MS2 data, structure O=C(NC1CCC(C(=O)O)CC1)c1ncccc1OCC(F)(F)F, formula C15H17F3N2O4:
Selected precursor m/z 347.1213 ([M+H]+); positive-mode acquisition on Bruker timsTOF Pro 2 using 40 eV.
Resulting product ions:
HIGH: [176.0322 [C7H5F3NO+] / 204.0273 [C8H5F3NO2+]]
MID: [81.0699 [C6H9+]]
LOW: [78.0339 [C5H4N+] / 79.0543 [C6H7+] / 84.0242 / 96.0246 / 112.0196 / 156.0260 [C7H4F2NO+] / 203.0426 [C8H6F3N2O+] / 221.0536 [C8H8F3N2O2+]]
